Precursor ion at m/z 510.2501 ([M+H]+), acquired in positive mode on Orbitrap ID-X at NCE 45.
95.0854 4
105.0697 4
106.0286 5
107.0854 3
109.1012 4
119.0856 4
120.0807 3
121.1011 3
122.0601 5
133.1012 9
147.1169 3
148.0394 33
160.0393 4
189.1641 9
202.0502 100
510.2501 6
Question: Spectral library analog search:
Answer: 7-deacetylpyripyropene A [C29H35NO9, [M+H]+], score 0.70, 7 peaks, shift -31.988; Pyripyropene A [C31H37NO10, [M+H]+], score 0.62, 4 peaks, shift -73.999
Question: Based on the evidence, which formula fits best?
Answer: C29H35NO7
Question: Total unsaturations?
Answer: 13
Question: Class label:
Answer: Lipids and lipid-like molecules / Steroids and steroid derivatives
Question: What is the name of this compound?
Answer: Pyripyropene O
Question: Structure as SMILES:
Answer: CC(=O)OCC1(C)C(OC(C)=O)CCC2(C)C3Cc4c(cc(-c5cccnc5)oc4=O)OC3(C)CCC12
